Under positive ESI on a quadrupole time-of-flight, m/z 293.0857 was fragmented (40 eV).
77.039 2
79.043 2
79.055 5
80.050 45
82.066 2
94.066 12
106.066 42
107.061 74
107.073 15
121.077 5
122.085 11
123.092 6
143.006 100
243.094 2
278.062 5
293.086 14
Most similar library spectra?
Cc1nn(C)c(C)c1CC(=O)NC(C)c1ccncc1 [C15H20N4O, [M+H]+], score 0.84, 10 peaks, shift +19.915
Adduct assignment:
[M+H]+
Formula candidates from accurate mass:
C12H17FO5S (+1.2 ppm), C15H14ClFN2O (+1.9 ppm), C9H18F2O6S (-2.7 ppm), C16H9FN4O (+8.2 ppm), C18H10F2N2 (-9.5 ppm); 46 CHNOPSFCl formulas within 10 ppm
Molecular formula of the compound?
C15H14ClFN2O
Any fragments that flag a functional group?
77.039 = phenyl
Assigned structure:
c1(CC(=O)NC(C)c2ccncc2)c(F)cccc1Cl
